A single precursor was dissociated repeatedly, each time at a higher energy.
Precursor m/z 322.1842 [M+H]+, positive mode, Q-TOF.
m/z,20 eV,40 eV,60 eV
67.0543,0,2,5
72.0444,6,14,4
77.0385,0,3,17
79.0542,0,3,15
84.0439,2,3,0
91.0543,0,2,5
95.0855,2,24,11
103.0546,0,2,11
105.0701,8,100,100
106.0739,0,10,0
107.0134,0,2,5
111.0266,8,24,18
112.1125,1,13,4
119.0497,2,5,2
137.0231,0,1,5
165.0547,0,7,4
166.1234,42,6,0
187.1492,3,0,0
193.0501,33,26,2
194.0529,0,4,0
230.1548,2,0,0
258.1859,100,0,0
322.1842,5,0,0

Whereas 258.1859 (C17H24NO+) is the most intense fragment under gentle conditions, 105.0701 (C8H9+) prevails under harsh ones.
fragments: 258.1859 C17H24NO+; 166.1234 C10H16NO+; 112.1125 C7H14N+; 105.0701 C8H9+; 103.0546 C8H7+; 95.0855 C7H11+; 79.0542 C6H7+; 77.0385 C6H5+
formula: C18H27NO2S
smiles: Cc1ccccc1C1(CNC(=O)CCS(C)=O)CCCCC1
